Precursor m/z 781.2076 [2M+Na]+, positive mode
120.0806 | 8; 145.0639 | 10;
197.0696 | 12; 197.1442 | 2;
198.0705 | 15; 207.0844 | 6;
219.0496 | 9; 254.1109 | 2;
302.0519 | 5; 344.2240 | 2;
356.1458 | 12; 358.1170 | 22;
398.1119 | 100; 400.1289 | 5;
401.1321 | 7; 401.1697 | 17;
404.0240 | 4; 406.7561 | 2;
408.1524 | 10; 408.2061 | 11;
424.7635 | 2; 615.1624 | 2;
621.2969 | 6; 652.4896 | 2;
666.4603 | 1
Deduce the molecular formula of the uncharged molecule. C18H21NO6S. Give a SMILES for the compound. COc1cc(C(=O)O)cc(NS(=O)(=O)c2ccc(C(C)C)cc2)c1OC. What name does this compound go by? 3,4-dimethoxy-5-[4-(propan-2-yl)benzenesulfonamido]benzoic acid. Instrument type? Bruker timsTOF Pro 2. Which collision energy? 60 eV. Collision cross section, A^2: 269.1.
